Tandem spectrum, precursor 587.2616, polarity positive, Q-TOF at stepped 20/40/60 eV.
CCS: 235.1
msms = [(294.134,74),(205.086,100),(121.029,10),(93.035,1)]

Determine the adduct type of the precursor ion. [2M+H]+. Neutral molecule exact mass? 293.1263. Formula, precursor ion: C30H39N2O10+. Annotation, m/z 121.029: C7H5O2+. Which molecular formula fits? C15H19NO5. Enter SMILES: c1ccc(OCC2CCCO2)cc1C(=O)NC(C)C(=O)O.
